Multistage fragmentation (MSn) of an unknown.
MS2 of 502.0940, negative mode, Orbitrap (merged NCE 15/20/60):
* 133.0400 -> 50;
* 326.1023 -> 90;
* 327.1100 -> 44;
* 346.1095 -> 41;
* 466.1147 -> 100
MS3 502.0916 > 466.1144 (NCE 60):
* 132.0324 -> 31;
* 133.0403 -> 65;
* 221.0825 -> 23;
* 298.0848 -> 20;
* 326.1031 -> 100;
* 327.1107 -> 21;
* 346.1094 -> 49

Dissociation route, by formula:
C20H20ClF3N5O3S- -(ClH)-> C20H19F3N5O3S-
- Which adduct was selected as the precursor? [M+Cl]-
- Which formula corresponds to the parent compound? C20H20F3N5O3S
- Predicted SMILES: n1cc(C(F)(F)F)c(NCc2cccc(N(C)S(C)(=O)=O)c2)nc1Nc1ccc(O)cc1
